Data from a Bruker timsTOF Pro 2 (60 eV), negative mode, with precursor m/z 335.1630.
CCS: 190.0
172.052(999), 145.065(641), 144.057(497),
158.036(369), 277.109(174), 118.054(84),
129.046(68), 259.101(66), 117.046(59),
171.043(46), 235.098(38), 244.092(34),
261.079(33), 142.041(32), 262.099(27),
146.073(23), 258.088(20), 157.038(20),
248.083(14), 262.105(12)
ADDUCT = [M-H]-
FORMULA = C18H20N6O
SMILES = CCN(C)c1ccc(C(=O)Nc2cc(-n3cnnn3)ccc2C)cc1
